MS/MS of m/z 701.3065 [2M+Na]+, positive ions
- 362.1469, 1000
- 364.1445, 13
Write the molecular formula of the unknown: C19H21N3O3. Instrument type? Bruker timsTOF Pro 2. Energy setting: 20/40/60 eV combined. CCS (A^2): 252.3.
